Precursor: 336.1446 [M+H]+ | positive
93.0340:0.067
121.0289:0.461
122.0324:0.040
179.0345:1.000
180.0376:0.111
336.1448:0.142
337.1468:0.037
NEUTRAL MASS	335.1369
FORMULA	C17H21NO6
PRECURSOR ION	C17H22NO6+
FRAGMENTS	179.0345 C9H7O4+; 121.0289 C7H5O2+; 93.0340 C6H5O+
GROUPS	carboxylic acid, amide, benzene ring, morpholine
SMILES	O=C(O)COc1ccc(C(=O)N2CCOCC2C2CCCO2)cc1
INSTRUMENT	Bruker timsTOF Pro 2
COLLISION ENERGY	20/40/60 eV combined
CCS	179.4
